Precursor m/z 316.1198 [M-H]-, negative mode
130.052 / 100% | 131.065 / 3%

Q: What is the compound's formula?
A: C17H19NO5
Q: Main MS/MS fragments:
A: 130.052 C5H8NO3-
Q: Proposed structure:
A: Cc1cc2occ(CC(=O)N3CCOC(C(=O)O)C3)c2cc1C
Q: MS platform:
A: Bruker timsTOF Pro 2
Q: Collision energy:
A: 60 eV
Q: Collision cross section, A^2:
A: 177.5
